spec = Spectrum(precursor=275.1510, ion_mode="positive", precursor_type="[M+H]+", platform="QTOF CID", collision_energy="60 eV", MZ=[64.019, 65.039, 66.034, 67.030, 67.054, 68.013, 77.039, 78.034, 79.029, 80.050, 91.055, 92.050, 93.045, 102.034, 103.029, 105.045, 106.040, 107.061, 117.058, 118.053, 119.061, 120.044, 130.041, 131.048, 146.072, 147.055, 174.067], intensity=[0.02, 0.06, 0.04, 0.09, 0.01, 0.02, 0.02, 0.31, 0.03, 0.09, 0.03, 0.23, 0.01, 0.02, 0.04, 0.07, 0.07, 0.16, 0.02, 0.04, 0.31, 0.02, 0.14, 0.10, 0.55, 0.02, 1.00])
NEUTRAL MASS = 274.1430
PRECURSOR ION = C14H19N4O2+
FRAGMENTS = 174.067 C9H8N3O+, 146.072 C8H8N3+, 78.034 C5H4N+
FORMULA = C14H18N4O2
RDBE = 8
GROUPS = amide, morpholine, pyrazole, pyrimidine
NAME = 4-{5,7-dimethylpyrazolo[1,5-a]pyrimidine-3-carbonyl}-3-methylmorpholine
SMILES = Cc1cc(C)n2ncc(C(=O)N3CCOCC3C)c2n1
